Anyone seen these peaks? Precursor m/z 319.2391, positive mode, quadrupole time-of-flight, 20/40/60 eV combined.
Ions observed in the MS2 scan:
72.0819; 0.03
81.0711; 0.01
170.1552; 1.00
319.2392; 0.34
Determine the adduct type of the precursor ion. [M+H]+. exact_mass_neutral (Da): 318.2307. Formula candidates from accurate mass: C12H30N8S (+1.3 ppm), C19H30N2O2 (+3.4 ppm), C12H27FN8O (+8.3 ppm); 10 CHNOPSFCl formulas within 10 ppm. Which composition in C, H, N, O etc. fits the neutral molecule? C19H30N2O2. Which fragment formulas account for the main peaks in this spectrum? 170.1552 C10H20NO+. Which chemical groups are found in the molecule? amide, alcohol, tertiary amine, benzene ring. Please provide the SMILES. Cc1ccc(NC(=O)C(C)N2CCCC(CCO)CC2)cc1C.
